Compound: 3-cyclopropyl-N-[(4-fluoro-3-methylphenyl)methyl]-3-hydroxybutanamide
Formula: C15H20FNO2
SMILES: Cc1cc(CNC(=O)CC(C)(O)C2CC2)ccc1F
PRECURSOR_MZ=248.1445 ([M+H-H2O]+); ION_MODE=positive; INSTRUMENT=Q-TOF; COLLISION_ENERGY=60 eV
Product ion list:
m/e:
75.0227, 77.0388, 83.0291, 95.0295, 96.0370, 97.0455, 101.0389, 102.0467, 103.0551, 121.0449, 122.0527, 123.0613
int:
56, 999, 47, 94, 29, 215, 102, 53, 489, 75, 40, 843
label:
C6H3+, C6H5+, -, C6H4F+, C6H5F+, C6H6F+, C8H5+, C8H6+, -, C8H6F+, C8H7F+, C8H8F+
CCS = 160.1
